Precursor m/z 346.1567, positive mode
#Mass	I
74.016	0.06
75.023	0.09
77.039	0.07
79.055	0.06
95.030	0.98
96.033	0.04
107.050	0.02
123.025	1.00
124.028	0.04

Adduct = [M+H]+
Candidate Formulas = C18H20FN3O3 (+1.6 ppm), C15H24ClF4NO (+3.4 ppm), C18H23N3O2S (-4.9 ppm), C12H22F3N3O5 (-5.0 ppm), C10H21F2N5O6 (+9.9 ppm); 59 CHNOPSFCl formulas within 10 ppm
Formula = C18H20FN3O3
Fragments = 123.025 C7H4FO+, 95.030 C6H4F+, 75.023 C6H3+
Groups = amide; alcohol; benzene ring; aryl fluoride
Smiles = O=C(NCC1CC(c2nc(C3CC3)no2)CC1O)c1ccc(F)cc1
Instrument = Bruker timsTOF Pro 2
Collision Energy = 60 eV
Ccs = 181.7
